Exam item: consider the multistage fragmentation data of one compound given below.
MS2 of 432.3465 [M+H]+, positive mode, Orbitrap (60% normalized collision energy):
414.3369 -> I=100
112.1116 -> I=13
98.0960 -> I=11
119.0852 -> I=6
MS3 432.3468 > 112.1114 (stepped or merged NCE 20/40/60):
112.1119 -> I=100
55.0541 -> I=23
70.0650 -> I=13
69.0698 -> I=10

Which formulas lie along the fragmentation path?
C27H46NO3+ -(C20H32O3)-> C7H14N+
1. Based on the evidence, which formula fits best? C27H45NO3
2. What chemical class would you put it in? Lipids and lipid-like molecules > Steroids and steroid derivatives > Steroidal alkaloids
3. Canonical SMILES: CC1CCC2N(C1)CC1C3CC4C(CC(O)C5CC(O)CCC54C)C3CCC1C2(C)O
4. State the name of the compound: Peimine
5. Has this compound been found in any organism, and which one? Fritillaria thunbergii, Fritillaria cirrhosa, Fritillaria ebeiensis and others
